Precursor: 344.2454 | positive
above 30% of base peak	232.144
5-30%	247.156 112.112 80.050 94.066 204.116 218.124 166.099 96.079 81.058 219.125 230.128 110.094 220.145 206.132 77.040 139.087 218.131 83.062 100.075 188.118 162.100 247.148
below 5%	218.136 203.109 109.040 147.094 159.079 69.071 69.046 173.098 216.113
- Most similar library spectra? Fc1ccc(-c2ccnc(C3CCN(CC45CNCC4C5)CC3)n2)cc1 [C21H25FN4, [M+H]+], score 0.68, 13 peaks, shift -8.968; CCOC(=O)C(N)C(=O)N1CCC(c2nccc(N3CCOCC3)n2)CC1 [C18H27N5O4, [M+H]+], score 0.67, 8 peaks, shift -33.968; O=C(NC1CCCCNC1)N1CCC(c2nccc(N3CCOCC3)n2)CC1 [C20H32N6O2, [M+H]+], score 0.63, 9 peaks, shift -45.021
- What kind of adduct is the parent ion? [M+H]+
- Exact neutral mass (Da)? 343.2372
- What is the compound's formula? C19H29N5O
- Major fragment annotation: 247.156 C13H19N4O+; 232.144 C13H18N3O+; 112.112 C7H14N+; 94.066 C6H8N+; 80.050 C5H6N+
- Structure, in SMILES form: c1cc(N2CCOCC2)nc(C2CCN(CC34CNCC3C4)CC2)n1
- MS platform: Bruker timsTOF Pro 2
- CE: 60 eV
- CCS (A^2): 187.9
